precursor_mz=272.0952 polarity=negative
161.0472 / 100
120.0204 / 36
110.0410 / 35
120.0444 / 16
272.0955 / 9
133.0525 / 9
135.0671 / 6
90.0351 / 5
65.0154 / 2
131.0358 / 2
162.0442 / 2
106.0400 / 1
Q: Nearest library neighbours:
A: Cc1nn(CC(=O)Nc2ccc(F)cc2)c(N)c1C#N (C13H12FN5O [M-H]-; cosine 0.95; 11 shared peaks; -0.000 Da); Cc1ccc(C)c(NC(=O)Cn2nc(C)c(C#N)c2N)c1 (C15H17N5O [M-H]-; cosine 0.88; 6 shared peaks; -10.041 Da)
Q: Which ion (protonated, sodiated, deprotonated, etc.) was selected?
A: [M-H]-
Q: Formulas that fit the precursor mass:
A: C13H12FN5O (-0.4 ppm), C10H13F2N5O2 (-4.6 ppm), C12H17ClFN3O (-7.1 ppm), C7H14F3N5O3 (-8.8 ppm); 24 CHNOPSFCl formulas within 10 ppm
Q: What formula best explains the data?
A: C13H12FN5O
Q: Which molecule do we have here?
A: 2-(5-amino-4-cyano-3-methyl-1H-pyrazol-1-yl)-N-(3-fluorophenyl)acetamide
Q: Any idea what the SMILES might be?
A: Cc1nn(CC(=O)Nc2cccc(F)c2)c(N)c1C#N
Q: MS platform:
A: Bruker timsTOF Pro 2
Q: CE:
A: 20/40/60 eV combined
Q: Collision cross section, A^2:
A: 170.7
